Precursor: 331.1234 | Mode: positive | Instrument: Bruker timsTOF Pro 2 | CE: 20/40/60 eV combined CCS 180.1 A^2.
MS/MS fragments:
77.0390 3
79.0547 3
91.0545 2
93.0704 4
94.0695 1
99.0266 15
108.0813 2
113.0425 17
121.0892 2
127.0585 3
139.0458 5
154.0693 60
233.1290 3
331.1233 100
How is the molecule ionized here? [M+H]+. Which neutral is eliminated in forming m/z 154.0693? C8H7N3O2. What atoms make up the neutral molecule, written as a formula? C16H18N4O2S. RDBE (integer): 10. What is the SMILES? CC(C)(C)c1csc(Cn2c(=O)c(C#N)cn(C3CC3)c2=O)n1.
